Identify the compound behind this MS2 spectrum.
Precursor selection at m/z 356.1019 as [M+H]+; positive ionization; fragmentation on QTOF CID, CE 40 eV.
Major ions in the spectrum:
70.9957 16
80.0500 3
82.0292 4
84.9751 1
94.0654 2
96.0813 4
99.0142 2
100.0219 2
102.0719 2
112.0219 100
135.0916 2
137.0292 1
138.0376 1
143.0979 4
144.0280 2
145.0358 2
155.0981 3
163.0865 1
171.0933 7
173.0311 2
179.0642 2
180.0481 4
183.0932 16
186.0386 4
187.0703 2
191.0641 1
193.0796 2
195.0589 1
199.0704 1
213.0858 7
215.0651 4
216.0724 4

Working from [M+H]+: M = 356.1019 - 1.0073 = 355.0946 Da.
formula_candidates=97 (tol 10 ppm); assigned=C14H18FN5OS2; error=+2.7 ppm; rdbe=8
Product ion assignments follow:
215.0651 C9H12FN2OS+, loss of C5H7N3S
213.0858 C10H14FN2S+, loss of C4H5N3OS
171.0933 C8H12FN2O+, loss of C6H7N3S2
112.0219 C5H6NS+, loss of C9H13FN4OS
96.0813 C6H10N+, loss of C8H9FN4OS2
Our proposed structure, Cc1nc(CN2CC(F)CC2CN(C)C(=O)c2cnns2)cs1, matches the formula C14H18FN5OS2.
